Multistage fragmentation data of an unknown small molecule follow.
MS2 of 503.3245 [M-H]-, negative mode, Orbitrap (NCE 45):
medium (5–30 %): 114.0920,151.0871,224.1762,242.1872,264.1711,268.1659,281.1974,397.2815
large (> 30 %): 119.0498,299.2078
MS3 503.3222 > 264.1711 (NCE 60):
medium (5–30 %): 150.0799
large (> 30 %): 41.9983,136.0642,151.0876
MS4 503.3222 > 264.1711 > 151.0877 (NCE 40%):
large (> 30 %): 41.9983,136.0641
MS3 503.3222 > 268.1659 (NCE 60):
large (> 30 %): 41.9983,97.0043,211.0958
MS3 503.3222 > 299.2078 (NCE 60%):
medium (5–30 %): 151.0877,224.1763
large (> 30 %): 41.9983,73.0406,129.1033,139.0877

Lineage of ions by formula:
C27H43N4O5- -(C13H21NO3)-> C14H22N3O2- -(C6H11NO)-> C8H11N2O-
C27H43N4O5- -(C14H21NO2)-> C13H22N3O3-
C27H43N4O5- -(C13H16O2)-> C14H27N4O3-
Formula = C27H44N4O5
Name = dihexa
Smiles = CCCCCC(=O)NC(Cc1ccc(O)cc1)C(=O)NC(C(=O)NCCCCCC(N)=O)C(C)CC
